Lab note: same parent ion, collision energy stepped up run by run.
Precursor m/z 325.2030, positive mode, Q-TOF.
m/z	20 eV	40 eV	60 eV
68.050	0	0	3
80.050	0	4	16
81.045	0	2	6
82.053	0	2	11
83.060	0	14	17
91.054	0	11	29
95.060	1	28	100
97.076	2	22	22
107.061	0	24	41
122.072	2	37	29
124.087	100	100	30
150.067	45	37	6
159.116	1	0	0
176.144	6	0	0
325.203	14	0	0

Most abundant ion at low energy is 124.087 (C6H10N3+); at high energy it is 95.060 (C5H7N2+).
1. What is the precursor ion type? [M+H]+
2. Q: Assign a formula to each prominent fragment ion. 150.067 C7H8N3O+; 124.087 C6H10N3+; 122.072 C6H8N3+; 107.061 C6H7N2+; 97.076 C5H9N2+; 95.060 C5H7N2+; 91.054 C7H7+; 83.060 C4H7N2+
3. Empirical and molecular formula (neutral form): C19H24N4O
4. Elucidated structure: Cc1nccc(CNC(=O)NC2CCC(c3ccccc3)CC2)n1
